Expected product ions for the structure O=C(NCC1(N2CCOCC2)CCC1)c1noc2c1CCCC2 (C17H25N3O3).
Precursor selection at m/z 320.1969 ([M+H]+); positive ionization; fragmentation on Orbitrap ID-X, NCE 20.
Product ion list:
Mass|INTENSITY|assignment
88.0754|0.04|C4H10NO+
233.1284|0.10|C13H17N2O2+
320.1970|1.00|C17H26N3O3+
